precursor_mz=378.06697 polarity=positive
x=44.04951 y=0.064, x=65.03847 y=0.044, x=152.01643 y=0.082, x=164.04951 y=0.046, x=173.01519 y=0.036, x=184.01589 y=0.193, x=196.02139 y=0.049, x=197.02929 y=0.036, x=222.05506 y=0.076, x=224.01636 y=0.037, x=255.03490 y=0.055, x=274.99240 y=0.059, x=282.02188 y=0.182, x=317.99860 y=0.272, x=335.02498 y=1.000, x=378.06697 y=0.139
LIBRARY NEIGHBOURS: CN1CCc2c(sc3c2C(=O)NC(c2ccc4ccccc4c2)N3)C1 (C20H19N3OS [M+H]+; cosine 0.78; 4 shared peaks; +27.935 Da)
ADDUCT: [M+H]+
CANDIDATE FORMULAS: C13H15NO12 (+0.7 ppm), C17H16ClN3O3S (-1.1 ppm), C14H16FNO8S (+4.3 ppm), C17H13ClFN3O4 (+4.9 ppm); 78 CHNOPSFCl formulas within 5 ppm
FORMULA: C17H16ClN3O3S
FRAGMENTS: 335.02498 C15H12ClN2O3S+; 317.99860 C15H9ClNO3S+; 282.02188 C15H8NO3S+; 184.01589 C8H7ClNO2+; 152.01643 C7H6NOS+
SMILES: CN1CCc2c(sc3c2C(=O)NC(c2cc4c(cc2Cl)OCO4)N3)C1
INSTRUMENT: Orbitrap ID-X, MSn scans merged into one pseudo-MS2
COLLISION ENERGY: NCE 15/20/40/60 merged
